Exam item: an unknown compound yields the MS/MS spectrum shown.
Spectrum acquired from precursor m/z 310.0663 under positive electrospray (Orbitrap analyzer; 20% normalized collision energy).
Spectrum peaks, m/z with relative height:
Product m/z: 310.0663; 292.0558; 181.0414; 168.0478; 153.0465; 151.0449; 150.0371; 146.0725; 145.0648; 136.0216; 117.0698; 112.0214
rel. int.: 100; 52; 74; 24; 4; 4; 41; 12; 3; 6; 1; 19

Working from [M+H]+: M = 310.0663 - 1.0073 = 309.0590 Da.
Exam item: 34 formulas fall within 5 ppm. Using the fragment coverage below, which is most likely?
C15H16ClNO2S 0.0 ppm, 100%
C14H16NO3PS +0.6 ppm, 100%
C11H17FNO4PS -3.1 ppm, 78%
C8H13ClFN7OS +5.0 ppm, 78%
No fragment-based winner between C15H16ClNO2S and C14H16NO3PS; C15H16ClNO2S is assigned (0.0 ppm, RDBE 8).
Assign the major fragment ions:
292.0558 C15H15ClNOS+, loss of water (H2O)
181.0414 C10H10ClO+, loss of C5H7NOS
168.0478 C8H10NOS+, loss of C7H7ClO
153.0465 C9H10Cl+, loss of C6H7NO2S
150.0371 C8H8NS+, loss of C7H9ClO2
136.0216 C7H6NS+, loss of C8H11ClO2
112.0214 C5H6NS+, loss of C10H11ClO2
Interpreted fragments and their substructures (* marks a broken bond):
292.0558 *C(COc1ccc(Cl)c(C)c1)CSc1ccccn1
181.0414 *CC(*)COc1ccc(Cl)c(C)c1
168.0478 *CC(O)CSc1ccccn1
150.0371 *CC(*)CSc1ccccn1
Record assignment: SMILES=O(CC(O)CSc1ccccn1)c1ccc(Cl)c(C)c1; formula=C15H16ClNO2S
